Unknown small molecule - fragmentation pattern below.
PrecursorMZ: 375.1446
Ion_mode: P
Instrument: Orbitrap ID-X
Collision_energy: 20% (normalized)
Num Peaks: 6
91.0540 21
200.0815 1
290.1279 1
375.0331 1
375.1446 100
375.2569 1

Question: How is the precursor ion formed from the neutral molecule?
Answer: [M+H]+
Question: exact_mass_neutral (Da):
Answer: 374.1379
Question: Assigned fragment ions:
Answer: 91.0540 C7H7+
Question: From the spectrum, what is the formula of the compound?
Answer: C21H18N4O3
Question: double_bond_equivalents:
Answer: 15
Question: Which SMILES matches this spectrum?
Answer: Cc1ccccc1-n1ncc2c(=O)n(CC(=O)OCc3ccccc3)cnc21
